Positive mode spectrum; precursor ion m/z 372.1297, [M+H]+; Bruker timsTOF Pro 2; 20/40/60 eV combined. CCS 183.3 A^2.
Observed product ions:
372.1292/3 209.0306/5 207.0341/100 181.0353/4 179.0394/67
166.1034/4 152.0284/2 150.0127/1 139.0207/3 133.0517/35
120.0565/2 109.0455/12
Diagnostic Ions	109.0455 = fluorobenzyl
Formula	C18H18FN5OS
Groups	amide; thioether; benzene ring; pyrazole; pyrimidine; aryl fluoride
Smiles	Cn1ncc2c(SCC(=O)N(Cc3ccccc3F)C3CC3)ncnc21
